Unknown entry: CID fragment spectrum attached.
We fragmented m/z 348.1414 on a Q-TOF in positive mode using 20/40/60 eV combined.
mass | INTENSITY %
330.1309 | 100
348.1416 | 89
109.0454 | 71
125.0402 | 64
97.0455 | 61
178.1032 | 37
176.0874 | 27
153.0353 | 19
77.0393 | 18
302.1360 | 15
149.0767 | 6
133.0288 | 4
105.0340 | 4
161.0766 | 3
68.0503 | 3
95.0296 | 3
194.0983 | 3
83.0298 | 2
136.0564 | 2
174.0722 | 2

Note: [M+H]+ assumed; M = 348.1414 - 1.0073 = 347.1341 Da.
Formula: C19H19F2NO3, +2.4 ppm, RDBE 10 (one of 65 candidates at 10 ppm).
So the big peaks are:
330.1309 C19H18F2NO2+, loss of water (H2O)
302.1360 C18H18F2NO+, loss of formic acid (or H2O + CO) (CH2O2)
178.1032 C11H13FN+, loss of C8H7FO3
176.0874 C11H11FN+, loss of C8H9FO3
161.0766 C11H10F+, loss of C8H10FNO3
133.0288 C8H5O2+, loss of C11H15F2NO
125.0402 C7H6FO+, loss of C12H14FNO2
109.0454 C7H6F+, loss of C12H14FNO3; fluorobenzyl
105.0340 C7H5O+, loss of C12H15F2NO2
Which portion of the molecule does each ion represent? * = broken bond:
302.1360 *C(c1ccccc1F)N1CCC(O)(Cc2ccc(F)cc2)C1
178.1032 *N1CCC(*)(Cc2ccc(F)cc2)C1
176.0874 *N1CCC(*)(Cc2ccc(F)cc2)C1
133.0288 *c1ccccc1C(*)C(=O)O
Structure: O=C(O)C(c1ccccc1F)N1CCC(O)(Cc2ccc(F)cc2)C1 (C19H19F2NO3).
